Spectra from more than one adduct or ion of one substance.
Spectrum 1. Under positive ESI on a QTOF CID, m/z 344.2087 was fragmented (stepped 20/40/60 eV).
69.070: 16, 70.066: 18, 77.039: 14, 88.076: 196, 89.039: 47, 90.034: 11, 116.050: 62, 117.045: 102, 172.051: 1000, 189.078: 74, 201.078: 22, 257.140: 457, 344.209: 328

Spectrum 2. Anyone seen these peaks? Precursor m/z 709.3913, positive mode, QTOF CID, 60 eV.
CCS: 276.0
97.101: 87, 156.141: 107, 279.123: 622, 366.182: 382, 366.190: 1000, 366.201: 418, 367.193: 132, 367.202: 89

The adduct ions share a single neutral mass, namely 343.2014 from 344.2087 as [M+H]+, 343.2010 from 709.3913 as [2M+Na]+.
Q: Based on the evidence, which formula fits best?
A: C18H25N5O2
Q: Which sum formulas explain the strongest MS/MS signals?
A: from the [M+H]+ precursor, 257.140 C14H17N4O+, 189.078 C9H9N4O+, 172.051 C9H6N3O+, 88.076 C4H10NO+
Q: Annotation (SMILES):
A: c1cccc(-n2ncc(C(=O)NCC(C)(CC)N3CCOCC3)n2)c1
Q: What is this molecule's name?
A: N-[2-methyl-2-(morpholin-4-yl)butyl]-2-phenyl-2H-1,2,3-triazole-4-carboxamide
